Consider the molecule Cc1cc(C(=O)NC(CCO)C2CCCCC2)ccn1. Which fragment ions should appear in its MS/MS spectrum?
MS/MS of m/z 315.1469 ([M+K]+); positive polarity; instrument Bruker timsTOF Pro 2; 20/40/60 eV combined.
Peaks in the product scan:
ProductMz:
77.0393 97.0517 123.0448 139.0985 149.0604 315.1461
rel. int.:
0.03 0.14 0.04 1.00 0.24 0.69
annotation:
[C6H5+] [C5H7NO+] [C7H7O2+] [C8H13NO+] - [C16H24KN2O2+]
